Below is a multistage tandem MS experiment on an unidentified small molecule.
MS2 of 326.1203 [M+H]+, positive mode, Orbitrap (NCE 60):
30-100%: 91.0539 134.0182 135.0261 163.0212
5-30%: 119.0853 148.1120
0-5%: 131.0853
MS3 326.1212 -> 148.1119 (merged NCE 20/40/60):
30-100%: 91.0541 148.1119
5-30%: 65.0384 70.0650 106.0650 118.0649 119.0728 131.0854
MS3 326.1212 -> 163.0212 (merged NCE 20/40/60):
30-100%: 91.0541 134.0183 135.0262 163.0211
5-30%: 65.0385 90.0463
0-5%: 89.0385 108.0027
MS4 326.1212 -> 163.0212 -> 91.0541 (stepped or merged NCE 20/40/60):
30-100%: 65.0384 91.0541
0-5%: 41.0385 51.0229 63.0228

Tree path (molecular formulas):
C19H20NO2S+ -(C9H6O2S)-> C10H14N+
C19H20NO2S+ -(C10H13NO)-> C9H7OS+ -(C2OS)-> C7H7+
1. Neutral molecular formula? C19H19NO2S
2. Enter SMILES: CCC(C(=O)NCc1cc(-c2ccoc2)cs1)c1ccccc1
